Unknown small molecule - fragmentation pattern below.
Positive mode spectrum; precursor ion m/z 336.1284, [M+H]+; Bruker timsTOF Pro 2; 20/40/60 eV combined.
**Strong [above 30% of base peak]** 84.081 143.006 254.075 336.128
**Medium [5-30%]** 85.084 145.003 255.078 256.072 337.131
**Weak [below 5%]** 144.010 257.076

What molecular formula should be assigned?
C17H19ClFN3O
In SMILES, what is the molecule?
O=C(Cc1c(F)cccc1Cl)N1CCCC(n2cc(C)cn2)C1
